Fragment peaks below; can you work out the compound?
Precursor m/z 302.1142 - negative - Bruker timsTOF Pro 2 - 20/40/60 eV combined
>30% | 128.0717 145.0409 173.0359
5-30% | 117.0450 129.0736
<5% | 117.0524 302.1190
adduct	[M-H]-
formula	C15H17N3O4
smiles	O=C(O)C1CCCCN1C(=O)Cn1c(=O)[nH]c2ccccc21
